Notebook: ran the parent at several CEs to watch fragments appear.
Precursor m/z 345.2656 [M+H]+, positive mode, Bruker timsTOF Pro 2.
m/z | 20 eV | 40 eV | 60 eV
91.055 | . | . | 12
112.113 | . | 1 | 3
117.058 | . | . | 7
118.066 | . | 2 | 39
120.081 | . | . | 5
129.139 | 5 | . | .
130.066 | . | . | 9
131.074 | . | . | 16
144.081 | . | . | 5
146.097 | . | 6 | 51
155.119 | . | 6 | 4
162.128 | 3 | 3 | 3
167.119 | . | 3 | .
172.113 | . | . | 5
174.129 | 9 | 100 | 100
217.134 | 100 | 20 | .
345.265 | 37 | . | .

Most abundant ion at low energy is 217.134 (C13H17N2O+); at high energy it is 174.129 (C12H16N+).
{"fragments": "217.134 C13H17N2O+; 174.129 C12H16N+; 146.097 C10H12N+; 131.074 C9H9N+; 118.066 C8H8N+; 91.055 C7H7+", "formula": "C20H32N4O", "smiles": "C(N)CC1CCCN(C(=O)NCc2ccccc2N2CCCCC2)C1"}
